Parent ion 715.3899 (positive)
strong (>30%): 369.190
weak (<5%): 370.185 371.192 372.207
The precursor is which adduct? [2M+Na]+
Formula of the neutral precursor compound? C18H26N4O3
Instrument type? Bruker timsTOF Pro 2
Collision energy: 40 eV
CCS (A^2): 278.7
